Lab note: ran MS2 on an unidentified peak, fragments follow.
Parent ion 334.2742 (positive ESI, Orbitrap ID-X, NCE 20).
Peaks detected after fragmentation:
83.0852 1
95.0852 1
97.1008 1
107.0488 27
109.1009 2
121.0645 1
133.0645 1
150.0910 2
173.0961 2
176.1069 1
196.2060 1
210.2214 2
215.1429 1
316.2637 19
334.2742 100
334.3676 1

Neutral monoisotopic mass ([M+H]+): 334.2742 - 1.0073 = 333.2669 Da
Of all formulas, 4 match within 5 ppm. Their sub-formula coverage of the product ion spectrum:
C21H35NO2 +0.4 ppm, 96%
C14H35N7S -1.6 ppm, 13%
C18H36FNO3 -3.0 ppm, 39%
C16H36ClN5 +3.0 ppm, 14%
Fragments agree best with C21H35NO2, which has 5 rings plus double bonds and a +0.4 ppm error.
Fragments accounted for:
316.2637 C21H34NO+, loss of water (H2O)
107.0488 C7H7O+, loss of C14H29NO; hydroxybenzyl
What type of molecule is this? Benzenoids > Benzene and substituted derivatives > Phenethylamines
So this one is 4-[(E)-3-Hydroxy-8,10-dimethyl-2-(methylamino)dodec-6-enyl]phenol, C21H35NO2, with SMILES CCC(C)CC(C)C=CCCC(O)C(Cc1ccc(O)cc1)NC.
